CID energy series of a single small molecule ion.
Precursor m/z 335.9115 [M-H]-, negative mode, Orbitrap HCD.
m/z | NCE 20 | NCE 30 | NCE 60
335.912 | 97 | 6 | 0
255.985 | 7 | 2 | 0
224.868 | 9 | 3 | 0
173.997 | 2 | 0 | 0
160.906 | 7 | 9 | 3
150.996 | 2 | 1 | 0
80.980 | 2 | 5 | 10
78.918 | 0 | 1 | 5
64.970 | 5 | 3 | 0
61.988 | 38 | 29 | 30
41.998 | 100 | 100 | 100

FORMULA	C8H8BrN3O3S2
SMILES	s1c(Br)ccc1S(=O)(=O)NCc1nc(C)no1
